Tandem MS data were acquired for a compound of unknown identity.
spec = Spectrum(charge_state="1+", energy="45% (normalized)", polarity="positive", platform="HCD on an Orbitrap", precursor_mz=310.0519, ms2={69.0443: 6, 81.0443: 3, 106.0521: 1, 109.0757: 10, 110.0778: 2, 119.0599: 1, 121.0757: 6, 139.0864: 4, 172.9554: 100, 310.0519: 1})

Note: [M+H]+ assumed; M = 310.0519 - 1.0073 = 309.0446 Da.
Elemental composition C14H13Cl2N3O (+3.4 ppm, RDBE 9), picked from 34 formulas within 5 ppm.
My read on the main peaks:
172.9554 C7H3Cl2O+, loss of C7H11N3
121.0757 C7H9N2+, loss of C7H5Cl2NO
109.0757 C6H9N2+, loss of C8H5Cl2NO
69.0443 C3H5N2+, loss of C11H9Cl2NO
Putative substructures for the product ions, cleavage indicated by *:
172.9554 *C(=O)c1ccc(Cl)cc1Cl
121.0757 *CC(C*)Cn1ccnc1
69.0443 *n1ccnc1
Verdict: O=C(c1ccc(Cl)cc1Cl)N1CC(Cn2ccnc2)C1 (formula C14H13Cl2N3O).
